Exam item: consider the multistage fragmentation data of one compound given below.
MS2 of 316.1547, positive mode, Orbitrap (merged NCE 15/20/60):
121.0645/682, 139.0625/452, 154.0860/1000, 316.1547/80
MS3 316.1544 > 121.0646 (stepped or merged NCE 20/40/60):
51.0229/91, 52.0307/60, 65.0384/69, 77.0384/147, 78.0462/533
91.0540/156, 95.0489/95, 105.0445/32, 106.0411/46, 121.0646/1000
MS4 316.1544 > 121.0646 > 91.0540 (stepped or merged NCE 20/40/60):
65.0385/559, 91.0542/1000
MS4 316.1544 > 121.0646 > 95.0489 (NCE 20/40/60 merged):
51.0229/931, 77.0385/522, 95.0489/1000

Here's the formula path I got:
C18H22NO4+ -(C10H13NO3)-> C8H9O+ -(CH2O)-> C7H7+
C18H22NO4+ -(C10H13NO3)-> C8H9O+ -(C2H2)-> C6H7O+
- So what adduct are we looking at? [M+H]+
- Suggest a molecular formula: C18H21NO4
- 2D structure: COc1ccc(CCC(=O)Nc2cc(OC)ccc2OC)cc1
